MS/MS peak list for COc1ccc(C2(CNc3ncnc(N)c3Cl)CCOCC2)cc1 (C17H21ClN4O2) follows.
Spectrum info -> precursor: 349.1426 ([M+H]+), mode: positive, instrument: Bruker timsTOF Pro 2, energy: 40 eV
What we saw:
MZ | Abund
--- | ---
118.017 | 115
121.065 | 140
144.057 | 38
145.028 | 999
157.028 | 44
158.073 | 21
159.081 | 66
161.097 | 31
187.112 | 44
Collision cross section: 184.3
